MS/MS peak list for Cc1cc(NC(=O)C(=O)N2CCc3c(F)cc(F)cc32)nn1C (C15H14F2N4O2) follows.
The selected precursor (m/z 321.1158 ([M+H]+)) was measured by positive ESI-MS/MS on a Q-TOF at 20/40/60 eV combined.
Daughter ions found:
(138.0668 1.000),(110.0716 0.079) [C5H8N3+],(321.1162 0.071) [C15H15F2N4O2+],(164.0310 0.038) [C9H4F2N+],(166.0614 0.034) [C7H8N3O2+]
